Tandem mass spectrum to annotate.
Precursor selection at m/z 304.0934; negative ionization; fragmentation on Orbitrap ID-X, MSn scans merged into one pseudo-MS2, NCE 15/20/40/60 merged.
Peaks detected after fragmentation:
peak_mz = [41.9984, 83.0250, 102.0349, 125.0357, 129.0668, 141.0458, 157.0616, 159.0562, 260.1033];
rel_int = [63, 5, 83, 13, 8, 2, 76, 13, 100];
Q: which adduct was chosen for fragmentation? [M-H]-. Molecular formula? C14H15N3O5. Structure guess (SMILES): COCCNC(=O)Cn1nc(C(=O)O)c2ccccc2c1=O.
